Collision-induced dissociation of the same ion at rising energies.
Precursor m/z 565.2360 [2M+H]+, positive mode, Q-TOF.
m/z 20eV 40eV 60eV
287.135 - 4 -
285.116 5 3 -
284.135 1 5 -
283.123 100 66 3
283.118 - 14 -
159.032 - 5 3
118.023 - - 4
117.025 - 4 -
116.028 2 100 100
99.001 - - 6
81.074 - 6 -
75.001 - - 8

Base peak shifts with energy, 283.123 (C12H19N4O2S+) first, then 116.028 (C3H6N3S+) at the top of the ramp.
Q: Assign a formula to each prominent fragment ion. 283.123 C12H19N4O2S+, 116.028 C3H6N3S+. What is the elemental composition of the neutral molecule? C12H18N4O2S. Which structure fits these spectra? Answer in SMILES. Cc1nnc(NC(=O)NC2CC3CC(CO)CC32)s1.
